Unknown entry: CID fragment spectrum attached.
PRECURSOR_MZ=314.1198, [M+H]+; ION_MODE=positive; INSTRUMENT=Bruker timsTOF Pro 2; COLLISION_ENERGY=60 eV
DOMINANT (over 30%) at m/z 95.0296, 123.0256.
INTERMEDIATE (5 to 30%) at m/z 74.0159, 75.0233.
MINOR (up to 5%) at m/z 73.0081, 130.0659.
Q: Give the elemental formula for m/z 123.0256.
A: C7H4FO+
Q: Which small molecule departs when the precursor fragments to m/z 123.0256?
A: C11H13NO2
Q: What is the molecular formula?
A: C18H16FNO3
Q: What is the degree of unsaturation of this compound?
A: 11
Q: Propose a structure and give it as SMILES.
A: COC(=O)C1CCN(C(=O)c2ccc(F)cc2)c2ccccc21
